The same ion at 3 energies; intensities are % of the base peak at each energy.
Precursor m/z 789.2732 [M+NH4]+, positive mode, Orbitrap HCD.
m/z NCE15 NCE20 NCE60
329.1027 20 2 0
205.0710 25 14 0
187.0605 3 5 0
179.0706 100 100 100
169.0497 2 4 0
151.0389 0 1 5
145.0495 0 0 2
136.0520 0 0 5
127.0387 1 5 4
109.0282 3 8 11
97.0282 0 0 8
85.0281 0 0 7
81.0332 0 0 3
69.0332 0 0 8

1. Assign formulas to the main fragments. 329.1027 C18H17O6+; 205.0710 C8H13O6+; 179.0706 C10H11O3+; 109.0282 C6H5O2+
2. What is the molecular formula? C37H41NO17
3. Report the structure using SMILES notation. COc1cc(C)c(C(=O)Oc2cc(C)c(C(=O)Oc3cc(C)c(C(=O)NC(C)C(=O)O)c(O)c3)c(OC3OC(CO)C(O)C(O)C3OC(C)=O)c2)c(OC)c1
4. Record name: Amidepsine H
